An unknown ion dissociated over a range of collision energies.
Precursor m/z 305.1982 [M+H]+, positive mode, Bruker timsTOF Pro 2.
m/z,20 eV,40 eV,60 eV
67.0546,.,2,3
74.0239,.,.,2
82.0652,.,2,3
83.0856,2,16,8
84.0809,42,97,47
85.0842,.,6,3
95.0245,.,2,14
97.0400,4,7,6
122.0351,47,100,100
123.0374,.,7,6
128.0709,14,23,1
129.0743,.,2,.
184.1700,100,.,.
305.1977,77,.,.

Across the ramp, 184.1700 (C11H22NO+) is the base peak at the low end and 122.0351 (C5H4N3O+) at the high end.
MS2 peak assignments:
184.1700 C11H22NO+, 128.0709 C6H10NO2+, 122.0351 C5H4N3O+, 84.0809 C5H10N+, 83.0856 C6H11+
From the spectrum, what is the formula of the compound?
C16H24N4O2
SMILES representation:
O=C(Nc1ccncn1)N1CCC(OCC2CCCC2)CC1
